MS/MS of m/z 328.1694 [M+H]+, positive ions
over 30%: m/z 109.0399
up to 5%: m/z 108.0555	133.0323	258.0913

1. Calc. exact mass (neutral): 327.1617
2. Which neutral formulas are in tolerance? C15H25N3O3S (+1.4 ppm), C10H20F3N7O2 (-2.9 ppm), C12H23F2N3O5 (+4.7 ppm), C12H24ClF2N5O (-5.0 ppm), C12H29N3O3S2 (-8.9 ppm); 35 CHNOPSFCl formulas within 10 ppm
3. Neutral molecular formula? C15H25N3O3S
4. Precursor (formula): C15H26N3O3S+
5. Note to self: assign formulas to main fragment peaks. 109.0399 C5H5N2O+
6. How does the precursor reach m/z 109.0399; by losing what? C10H21NO2S
7. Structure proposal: O=S1(=O)CCC(NC(=O)c2cc(C)nn2C(CC)CC)CC1
8. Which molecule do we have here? N-(1,1-dioxo-1lambda6-thian-4-yl)-3-methyl-1-(pentan-3-yl)-1H-pyrazole-5-carboxamide
9. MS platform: Bruker timsTOF Pro 2
10. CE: 40 eV
11. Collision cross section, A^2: 181.8
